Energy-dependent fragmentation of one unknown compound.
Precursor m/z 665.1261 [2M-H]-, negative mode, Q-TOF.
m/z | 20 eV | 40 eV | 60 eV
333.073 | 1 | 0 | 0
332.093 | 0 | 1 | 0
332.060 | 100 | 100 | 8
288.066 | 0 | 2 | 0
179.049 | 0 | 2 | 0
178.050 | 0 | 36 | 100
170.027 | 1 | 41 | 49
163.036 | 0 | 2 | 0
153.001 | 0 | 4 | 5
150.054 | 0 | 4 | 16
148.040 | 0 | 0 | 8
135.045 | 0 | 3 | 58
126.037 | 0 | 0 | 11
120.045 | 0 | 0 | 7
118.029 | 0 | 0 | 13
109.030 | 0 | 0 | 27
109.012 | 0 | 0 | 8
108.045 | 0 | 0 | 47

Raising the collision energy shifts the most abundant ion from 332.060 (C16H14NO5S-) to 178.050 (C9H8NO3-).
Q: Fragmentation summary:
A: 332.060 C16H14NO5S-; 178.050 C9H8NO3-; 170.027 C7H8NO2S-; 135.045 C8H7O2-; 118.029 C7H4NO-; 109.030 C6H5O2-
Q: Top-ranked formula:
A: C16H15NO5S
Q: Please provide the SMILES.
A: O=C(O)CC(NC(=O)C1COc2ccccc2O1)c1cccs1
